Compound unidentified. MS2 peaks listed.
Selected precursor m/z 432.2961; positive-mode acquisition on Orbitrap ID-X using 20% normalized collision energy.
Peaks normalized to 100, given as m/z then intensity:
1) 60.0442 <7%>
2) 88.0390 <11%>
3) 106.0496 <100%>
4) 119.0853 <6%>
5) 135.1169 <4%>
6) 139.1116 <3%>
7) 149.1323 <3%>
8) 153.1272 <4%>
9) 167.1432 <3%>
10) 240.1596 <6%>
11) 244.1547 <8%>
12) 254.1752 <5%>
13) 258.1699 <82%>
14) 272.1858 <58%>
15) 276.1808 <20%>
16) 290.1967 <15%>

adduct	[M+H]+
precursor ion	C22H42NO7+
fragments	290.1967 C14H28NO5+, 276.1808 C13H26NO5+, 272.1858 C14H26NO4+, 258.1699 C13H24NO4+, 106.0496 C3H8NO3+
formula	C22H41NO7
rdbe	3
class	Organic acids and derivatives > Carboxylic acids and derivatives > Amino acids, peptides, and analogues
groups	carboxylic acid; ester; amide; alcohol
smiles	CCC(C)CCC(O)CC(=O)OC(CCCCC(C)C)CC(=O)NC(CO)C(=O)O
